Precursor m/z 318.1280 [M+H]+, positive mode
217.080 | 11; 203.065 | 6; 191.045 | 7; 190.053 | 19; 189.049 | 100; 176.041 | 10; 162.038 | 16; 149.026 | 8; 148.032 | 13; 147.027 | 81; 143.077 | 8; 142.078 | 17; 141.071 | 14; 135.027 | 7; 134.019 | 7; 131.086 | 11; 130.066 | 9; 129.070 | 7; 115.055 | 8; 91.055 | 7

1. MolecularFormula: C16H19N3O2S
2. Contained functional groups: amide, benzene ring, thiazole
3. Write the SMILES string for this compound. CC(=O)NCCCc1ccc(-c2csc(NC(C)=O)n2)cc1
4. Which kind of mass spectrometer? Bruker timsTOF Pro 2
5. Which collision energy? 60 eV
6. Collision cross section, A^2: 169.3
